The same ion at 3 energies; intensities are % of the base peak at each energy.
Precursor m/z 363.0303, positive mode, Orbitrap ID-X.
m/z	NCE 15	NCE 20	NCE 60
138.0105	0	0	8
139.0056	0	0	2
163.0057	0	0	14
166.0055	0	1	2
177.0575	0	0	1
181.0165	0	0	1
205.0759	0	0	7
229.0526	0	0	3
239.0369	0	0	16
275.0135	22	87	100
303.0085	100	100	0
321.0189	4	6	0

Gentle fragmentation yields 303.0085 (C15H9Cl2N2O+) as the main ion, while stronger fragmentation makes 275.0135 (C14H9Cl2N2+) the main ion.
Identify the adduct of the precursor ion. [M+H]+
Major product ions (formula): 303.0085 C15H9Cl2N2O+, 275.0135 C14H9Cl2N2+, 239.0369 C14H8ClN2+, 163.0057 C8H4ClN2+
Formula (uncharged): C17H12Cl2N2O3
Please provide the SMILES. CC(=O)OC1N=C(c2ccccc2Cl)c2cc(Cl)ccc2NC1=O
What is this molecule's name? Lorazepam acetate
